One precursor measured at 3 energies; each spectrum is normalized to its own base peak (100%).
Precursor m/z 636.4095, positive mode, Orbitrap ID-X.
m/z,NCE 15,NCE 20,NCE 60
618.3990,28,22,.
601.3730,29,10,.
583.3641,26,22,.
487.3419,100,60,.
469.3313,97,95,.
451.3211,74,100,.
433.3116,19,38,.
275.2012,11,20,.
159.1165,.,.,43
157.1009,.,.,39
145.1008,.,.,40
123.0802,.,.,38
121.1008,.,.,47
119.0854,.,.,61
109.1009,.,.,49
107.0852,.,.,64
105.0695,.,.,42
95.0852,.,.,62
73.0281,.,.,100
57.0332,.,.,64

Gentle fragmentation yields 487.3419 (C30H47O5+) as the main ion, while stronger fragmentation makes 73.0281 (C3H5O2+) the main ion.
Q: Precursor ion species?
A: [M+NH4]+
Q: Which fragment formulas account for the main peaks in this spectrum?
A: 601.3730 C35H53O8+; 583.3641 C35H51O7+; 487.3419 C30H47O5+; 469.3313 C30H45O4+; 451.3211 C30H43O3+; 433.3116 C30H41O2+; 275.2012 C18H27O2+; 159.1165 C12H15+
Q: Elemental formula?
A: C35H54O9
Q: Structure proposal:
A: CC1CC2OC3(OC2C(C)(C)O)C1C1(C)CCC24CC25CCC(OC2OCC(O)C(O)C2O)C(C)(C)C5CC=C4C1(C)C3O
